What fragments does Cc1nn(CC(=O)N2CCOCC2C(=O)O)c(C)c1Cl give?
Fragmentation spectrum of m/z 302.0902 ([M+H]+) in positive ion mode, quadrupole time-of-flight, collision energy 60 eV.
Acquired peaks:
> 30 %: [143.0376 [C6H8ClN2+],102.0111]
5–30 %: [116.0270,80.0501 [C5H6N+],81.0577 [C5H7N+],77.0391,86.0609 [C4H8NO+],107.0615]
CCS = 165.4
